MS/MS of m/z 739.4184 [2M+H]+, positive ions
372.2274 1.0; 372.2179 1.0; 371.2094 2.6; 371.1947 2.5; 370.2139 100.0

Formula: C21H27N3O3
Fragments: 370.2139 C21H28N3O3+
Instrument: Bruker timsTOF Pro 2
Collision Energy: 20 eV
Ccs: 272.2
